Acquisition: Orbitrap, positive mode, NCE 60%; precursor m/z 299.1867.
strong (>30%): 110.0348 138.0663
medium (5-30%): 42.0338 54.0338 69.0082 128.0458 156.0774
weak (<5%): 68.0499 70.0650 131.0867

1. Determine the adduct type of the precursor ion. [M+H]+
2. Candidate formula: C17H22N4O
3. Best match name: 1-(2-ethyl-5-methyl-2H-1,2,3-triazole-4-carbonyl)-1,2,3,4,5,6-hexahydro-1-benzazocine
4. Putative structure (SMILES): CCn1nc(C)c(C(=O)N2CCCCCc3ccccc32)n1
